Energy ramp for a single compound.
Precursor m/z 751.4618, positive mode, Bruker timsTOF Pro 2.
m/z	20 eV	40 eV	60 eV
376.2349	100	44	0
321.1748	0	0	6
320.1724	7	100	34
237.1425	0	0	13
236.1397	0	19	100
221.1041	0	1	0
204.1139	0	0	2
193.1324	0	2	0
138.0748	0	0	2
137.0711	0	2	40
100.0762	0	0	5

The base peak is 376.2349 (C19H30N5O3+) when the collision energy is low and 236.1397 (C12H18N3O2+) when it is high.
Name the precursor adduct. [2M+H]+. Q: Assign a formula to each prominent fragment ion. 376.2349 C19H30N5O3+, 320.1724 C15H22N5O3+, 236.1397 C12H18N3O2+, 137.0711 C7H9N2O+. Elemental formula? C19H29N5O3. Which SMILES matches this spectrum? COC1CC(c2nnc(C)o2)N(C(=O)c2cc(C(C)C)n(C(C)(C)C)n2)C1.
